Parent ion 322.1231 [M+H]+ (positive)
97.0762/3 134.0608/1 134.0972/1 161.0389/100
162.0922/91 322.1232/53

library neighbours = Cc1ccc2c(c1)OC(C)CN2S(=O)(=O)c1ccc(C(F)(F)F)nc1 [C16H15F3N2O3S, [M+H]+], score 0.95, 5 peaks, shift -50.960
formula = C15H19N3O3S
precursor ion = C15H20N3O3S+
smiles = c1(C)n[nH]c(C)c1S(=O)(=O)N1CC(C)Oc2cc(C)ccc21
instrument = Bruker timsTOF Pro 2
collision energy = 20 eV
ccs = 173.1
